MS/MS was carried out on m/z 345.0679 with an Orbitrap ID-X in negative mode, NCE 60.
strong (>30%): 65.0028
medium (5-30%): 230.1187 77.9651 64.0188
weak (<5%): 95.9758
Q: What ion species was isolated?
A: [M-H]-
Q: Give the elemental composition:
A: C14H19ClN2O4S
Q: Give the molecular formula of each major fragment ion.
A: 230.1187 C14H16NO2-, 77.9651 NO2S-, 65.0028 C4HO-
Q: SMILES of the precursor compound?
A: CC(NC(=O)c1cc(S(N)(=O)=O)c(Cl)o1)C1CC2CCC1C2
Q: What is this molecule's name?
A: N-(1-{bicyclo[2.2.1]heptan-2-yl}ethyl)-5-chloro-4-sulfamoylfuran-2-carboxamide
